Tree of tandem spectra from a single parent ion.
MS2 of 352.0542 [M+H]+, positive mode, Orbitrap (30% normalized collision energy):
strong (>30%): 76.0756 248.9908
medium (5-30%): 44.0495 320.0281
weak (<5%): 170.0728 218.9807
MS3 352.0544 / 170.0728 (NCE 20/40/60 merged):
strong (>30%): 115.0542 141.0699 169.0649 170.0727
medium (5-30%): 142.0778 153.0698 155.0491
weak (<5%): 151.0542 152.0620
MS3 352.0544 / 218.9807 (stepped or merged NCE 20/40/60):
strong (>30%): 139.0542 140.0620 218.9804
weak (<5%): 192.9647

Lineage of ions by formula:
C16H19BrNO3+, minus C4H9BrNO2 gives C12H10O+
C16H19BrNO3+, minus C5H11NO3 gives C11H8Br+
1. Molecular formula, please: C16H18BrNO3
2. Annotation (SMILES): COCCNC(=O)Cc1c(OC)ccc2cc(Br)ccc12
